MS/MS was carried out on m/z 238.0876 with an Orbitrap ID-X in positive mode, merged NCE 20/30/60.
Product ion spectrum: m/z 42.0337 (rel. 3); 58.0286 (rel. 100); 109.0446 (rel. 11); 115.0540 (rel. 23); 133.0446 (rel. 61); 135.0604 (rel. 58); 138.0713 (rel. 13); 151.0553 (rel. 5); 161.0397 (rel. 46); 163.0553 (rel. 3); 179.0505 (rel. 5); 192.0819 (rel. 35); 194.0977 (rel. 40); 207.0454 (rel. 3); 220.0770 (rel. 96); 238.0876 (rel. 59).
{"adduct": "[M+H]+", "neutral_losses": "H2O (water) to 220.0770", "formula": "C12H12FNO3", "smiles": "CN1C(=O)CC(C(=O)O)C1c1ccc(F)cc1"}
